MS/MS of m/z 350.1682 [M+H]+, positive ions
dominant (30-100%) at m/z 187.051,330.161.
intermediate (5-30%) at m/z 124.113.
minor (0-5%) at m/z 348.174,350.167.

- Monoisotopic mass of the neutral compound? 349.1602
- Top-ranked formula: C18H21F2N3O2
- Main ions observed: 330.161 C18H21FN3O2+, 187.051 C10H7N2O2+, 124.113 C8H14N+
- Assigned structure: O=C(NCCC1CCC(F)(F)CC1)c1cccc(-n2cc[nH]c2=O)c1
- Which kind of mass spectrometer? Bruker timsTOF Pro 2
- CE: 20 eV
- CCS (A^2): 187.2
